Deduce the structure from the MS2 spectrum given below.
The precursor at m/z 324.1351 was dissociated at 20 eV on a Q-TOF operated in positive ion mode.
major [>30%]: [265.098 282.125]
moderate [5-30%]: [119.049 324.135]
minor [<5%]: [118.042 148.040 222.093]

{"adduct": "[M+H]+", "neutral_mass": "323.1270", "precursor_ion": "C18H18N3O3+", "fragments": "282.125 C16H16N3O2+, 265.098 C16H13N2O2+, 119.049 C8H7O+", "neutral_losses": "C2H2O (ketene) to 282.125", "formula": "C18H17N3O3", "rdbe": "12", "groups": "amide; lactam; benzene ring", "smiles": "CC(=O)NCc1ccc(C(=O)Nc2ccc3c(c2)C(=O)NC3)cc1"}
